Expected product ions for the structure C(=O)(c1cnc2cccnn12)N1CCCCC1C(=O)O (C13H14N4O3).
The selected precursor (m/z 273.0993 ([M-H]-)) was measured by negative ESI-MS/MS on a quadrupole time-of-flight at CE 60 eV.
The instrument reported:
91.0288 18
92.0515 4
93.0445 3
105.0446 16
118.0404 100
119.0356 4
132.0386 3
143.0489 3
145.0404 4
170.0735 8
171.0621 4
195.0704 3
CCS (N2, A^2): 186.4
